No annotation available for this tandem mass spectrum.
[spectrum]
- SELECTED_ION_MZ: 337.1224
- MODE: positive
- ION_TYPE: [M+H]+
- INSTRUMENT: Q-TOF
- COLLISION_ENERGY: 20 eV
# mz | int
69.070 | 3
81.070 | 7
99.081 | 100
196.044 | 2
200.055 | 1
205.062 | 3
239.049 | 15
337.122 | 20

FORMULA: C16H20N2O4S
SMILES: COc1cc(OC)cc(-c2nnc(SCC3CCOCC3)o2)c1
